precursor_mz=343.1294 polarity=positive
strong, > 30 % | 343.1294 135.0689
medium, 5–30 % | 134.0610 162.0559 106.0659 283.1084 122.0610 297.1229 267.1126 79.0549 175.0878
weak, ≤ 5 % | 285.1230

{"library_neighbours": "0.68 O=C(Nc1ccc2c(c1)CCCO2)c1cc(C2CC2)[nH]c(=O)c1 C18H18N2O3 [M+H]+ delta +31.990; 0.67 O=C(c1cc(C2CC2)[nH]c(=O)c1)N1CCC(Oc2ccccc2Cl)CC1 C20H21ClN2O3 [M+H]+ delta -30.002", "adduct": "[M+H]+", "formula": "C18H18N2O5", "fragments": "297.1229 C17H17N2O3+, 283.1084 C16H15N2O3+, 267.1126 C16H15N2O2+, 162.0559 C9H8NO2+, 135.0689 C8H9NO+, 134.0610 C8H8NO+, 122.0610 C7H8NO+, 106.0659 C7H8N+", "smiles": "CN(C(=O)c1cc(C2CC2)[nH]c(=O)c1)c1ccc(OCC(=O)O)cc1", "name": "2-[4-(N-methyl-6-cyclopropyl-2-oxo-1,2-dihydropyridine-4-amido)phenoxy]acetic acid", "instrument": "Bruker timsTOF Pro 2", "collision_energy": "20/40/60 eV combined", "ccs": "177.6"}
